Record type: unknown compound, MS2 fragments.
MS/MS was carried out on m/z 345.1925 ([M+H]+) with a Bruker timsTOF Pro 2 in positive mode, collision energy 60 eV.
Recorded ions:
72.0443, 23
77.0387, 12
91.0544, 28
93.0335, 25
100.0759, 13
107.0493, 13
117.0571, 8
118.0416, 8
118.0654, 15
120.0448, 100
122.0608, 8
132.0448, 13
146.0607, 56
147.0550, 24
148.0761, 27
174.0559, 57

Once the [M+H]+ adduct is accounted for, M = 345.1925 - 1.0073 = 344.1852 Da.
With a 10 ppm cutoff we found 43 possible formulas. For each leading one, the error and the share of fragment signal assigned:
C11H24N10OS -0.9 ppm, 100%
C18H24N4O3 +1.1 ppm, 100%
C14H20N10O +8.9 ppm, 87%
Parsimony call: C18H24N4O3 (+1.1 ppm, RDBE 9) beats C11H24N10OS, which covers the fragments equally but needs more heteroatom kinds.
Consistent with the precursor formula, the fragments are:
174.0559 C10H8NO2+, loss of C8H17N3O
148.0761 C9H10NO+, loss of C9H15N3O2
146.0607 C9H8NO+, loss of C9H17N3O2
120.0448 C7H6NO+, loss of C11H19N3O2
91.0544 C7H7+, loss of C11H18N4O3
Final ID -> CN(C)C(=O)C1CN(Cc2noc(C(C)(C)C)n2)c2ccccc2O1 | C18H24N4O3
